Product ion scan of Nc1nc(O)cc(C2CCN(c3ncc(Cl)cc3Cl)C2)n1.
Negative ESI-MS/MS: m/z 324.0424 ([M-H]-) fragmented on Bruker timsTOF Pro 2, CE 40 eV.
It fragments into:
strong (>30%): 124.991 [C5H2ClN2-] 160.968 [C5H3Cl2N2-] 255.009
medium (5-30%): 107.061 [C6H7N2-] 119.062 [C7H7N2-] 187.965 281.038 [C12H11Cl2N4-] 282.022 324.044 [C13H12Cl2N5O-]
weak (<5%): 117.048 240.009 246.041 307.018 [C13H9Cl2N4O-]
Collision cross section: 191.6
